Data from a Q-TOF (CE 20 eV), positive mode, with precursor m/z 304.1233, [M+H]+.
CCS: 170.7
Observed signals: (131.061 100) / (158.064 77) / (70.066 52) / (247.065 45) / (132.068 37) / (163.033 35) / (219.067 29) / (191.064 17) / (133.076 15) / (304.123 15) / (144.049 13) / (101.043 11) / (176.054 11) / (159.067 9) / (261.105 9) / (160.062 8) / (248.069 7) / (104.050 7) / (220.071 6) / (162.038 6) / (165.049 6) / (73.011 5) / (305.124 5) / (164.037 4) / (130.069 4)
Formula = C14H17N5OS
Smiles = n1(-c2ccccc2)nnnc1CSC(C)C(=O)NCC=C
